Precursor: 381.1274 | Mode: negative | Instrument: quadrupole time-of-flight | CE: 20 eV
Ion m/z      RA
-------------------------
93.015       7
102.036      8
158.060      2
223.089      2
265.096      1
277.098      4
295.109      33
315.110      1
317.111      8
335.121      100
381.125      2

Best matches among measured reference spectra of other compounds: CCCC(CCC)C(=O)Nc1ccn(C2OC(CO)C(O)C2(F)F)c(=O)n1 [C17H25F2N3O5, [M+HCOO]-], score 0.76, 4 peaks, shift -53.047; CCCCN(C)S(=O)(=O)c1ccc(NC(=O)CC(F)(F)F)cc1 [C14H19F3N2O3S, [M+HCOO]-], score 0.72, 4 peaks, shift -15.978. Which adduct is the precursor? [M+HCOO]-. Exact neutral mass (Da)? 336.1285. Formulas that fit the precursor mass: C10H18F2N8OS (-0.1 ppm), C12H16N8O4 (-0.8 ppm), C17H18F2N2O3 (+1.9 ppm), C13H17FN8S (+3.3 ppm), C16H20N2O6 (-8.7 ppm); 63 CHNOPSFCl formulas within 10 ppm. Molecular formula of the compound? C17H18F2N2O3. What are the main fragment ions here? 335.121 C17H17F2N2O3-, 317.111 C17H15F2N2O2-, 295.109 C17H15N2O3-, 277.098 C17H13N2O2-, 102.036 C4H5FNO-, 93.015 C3H3F2O-. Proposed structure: Cc1nc(CCC(=O)N2CC(O)(C(F)F)C2)oc1-c1ccccc1. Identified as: 1-[3-(difluoromethyl)-3-hydroxyazetidin-1-yl]-3-(4-methyl-5-phenyl-1,3-oxazol-2-yl)propan-1-one.
